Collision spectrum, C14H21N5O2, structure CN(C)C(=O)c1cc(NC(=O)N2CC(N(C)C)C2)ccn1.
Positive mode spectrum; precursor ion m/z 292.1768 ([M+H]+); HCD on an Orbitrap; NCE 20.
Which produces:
[58.0651, 134] (C3H8N+)
[72.0807, 36] (C4H10N+)
[101.1072, 380] (C5H13N2+)
[192.0767, 1000] (C9H10N3O2+)
[292.1773, 29] (C14H22N5O2+)
